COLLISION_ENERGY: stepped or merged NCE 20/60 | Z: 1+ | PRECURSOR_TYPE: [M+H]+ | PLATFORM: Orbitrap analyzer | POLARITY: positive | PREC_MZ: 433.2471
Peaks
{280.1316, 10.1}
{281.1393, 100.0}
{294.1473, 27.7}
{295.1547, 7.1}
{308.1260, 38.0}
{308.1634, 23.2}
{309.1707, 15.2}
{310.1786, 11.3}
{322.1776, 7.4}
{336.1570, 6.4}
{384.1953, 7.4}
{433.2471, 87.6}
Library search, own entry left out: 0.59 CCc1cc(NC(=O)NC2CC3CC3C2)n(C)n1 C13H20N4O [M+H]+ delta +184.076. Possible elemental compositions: C22H32F4N2O2 (-0.4 ppm), C23H28N8O (+2.8 ppm), C19H33FN4O6 (+3.3 ppm), C27H32N2O3 (-3.4 ppm), C15H32N10O3S (+4.3 ppm); 48 CHNOPSFCl formulas within 5 ppm. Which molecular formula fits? C23H28N8O. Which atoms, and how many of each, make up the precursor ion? C23H29N8O+. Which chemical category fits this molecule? Organoheterocyclic compounds / Pyrrolopyridines. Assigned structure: CCn1c(C(=O)N(C2CC2)C2CC2)cc2c3c(ncn3C)c(Nc3cc(C)n(C)n3)nc21.
